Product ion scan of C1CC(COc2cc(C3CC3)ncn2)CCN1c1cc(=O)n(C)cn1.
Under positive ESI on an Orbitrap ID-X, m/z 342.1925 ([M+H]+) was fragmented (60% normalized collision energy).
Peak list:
over 30%: 206.129 [C11H16N3O+] | 5 to 30%: 138.066 [C6H8N3O+] 98.096 [C6H12N+] 165.102 [C9H13N2O+] 152.082 [C7H10N3O+] 109.039 [C5H5N2O+] 96.081 [C6H10N+] 71.060 69.070 [C5H9+] | up to 5%: 178.097 [C9H12N3O+] 148.076 [C9H10NO+] 137.071 [C7H9N2O+]
